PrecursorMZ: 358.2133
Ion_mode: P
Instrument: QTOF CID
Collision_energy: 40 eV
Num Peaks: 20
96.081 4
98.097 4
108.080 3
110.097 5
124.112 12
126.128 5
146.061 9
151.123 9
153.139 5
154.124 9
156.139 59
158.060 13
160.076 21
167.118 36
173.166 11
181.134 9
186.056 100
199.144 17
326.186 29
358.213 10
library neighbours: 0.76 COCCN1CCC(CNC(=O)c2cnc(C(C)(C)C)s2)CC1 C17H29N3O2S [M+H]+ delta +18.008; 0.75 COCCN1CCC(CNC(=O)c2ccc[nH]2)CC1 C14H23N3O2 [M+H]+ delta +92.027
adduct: [M+H]+
formula: C20H27N3O3
precursor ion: C20H28N3O3+
smiles: COCCN1CCC(CNC(=O)Cn2ccc(=O)c3ccccc32)CC1
